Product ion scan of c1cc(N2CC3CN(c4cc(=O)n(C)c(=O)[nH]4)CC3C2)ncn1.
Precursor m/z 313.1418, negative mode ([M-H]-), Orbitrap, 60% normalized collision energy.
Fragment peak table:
41.9983(20)
64.0065(26)
79.0301(59)
94.0410(20)
107.0616(27)
125.0357(24)
134.0725(100)
313.1429(34)
